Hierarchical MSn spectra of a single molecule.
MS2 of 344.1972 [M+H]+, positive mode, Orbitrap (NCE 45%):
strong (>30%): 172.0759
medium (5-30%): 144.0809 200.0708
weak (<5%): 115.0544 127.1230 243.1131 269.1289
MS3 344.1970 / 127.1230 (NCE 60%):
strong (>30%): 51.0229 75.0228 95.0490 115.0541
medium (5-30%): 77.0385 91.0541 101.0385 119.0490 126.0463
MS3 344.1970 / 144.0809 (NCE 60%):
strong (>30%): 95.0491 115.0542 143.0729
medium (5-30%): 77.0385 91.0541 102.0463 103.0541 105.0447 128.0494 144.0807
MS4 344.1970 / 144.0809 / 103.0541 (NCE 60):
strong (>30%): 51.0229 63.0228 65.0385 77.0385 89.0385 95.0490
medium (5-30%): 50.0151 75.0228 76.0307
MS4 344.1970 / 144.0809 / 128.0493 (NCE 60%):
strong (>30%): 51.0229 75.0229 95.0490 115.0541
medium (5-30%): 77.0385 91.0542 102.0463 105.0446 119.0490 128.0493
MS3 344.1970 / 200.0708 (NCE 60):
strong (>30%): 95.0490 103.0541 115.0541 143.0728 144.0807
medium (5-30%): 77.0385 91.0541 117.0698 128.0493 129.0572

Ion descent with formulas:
C19H26N3O3+, minus C12H11NO3 gives C7H15N2+
C19H26N3O3+, minus C9H16N2O3 gives C10H10N+, minus C2H3N gives C8H7+
C19H26N3O3+, minus C9H16N2O3 gives C10H10N+, minus CH4 gives C9H6N+
C19H26N3O3+, minus C7H16N2O gives C12H10NO2+
Which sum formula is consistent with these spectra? C19H25N3O3
Compound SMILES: Cc1c(C(=O)N2CCN(CC(C)O)CC2)c2ccccc2n(C)c1=O
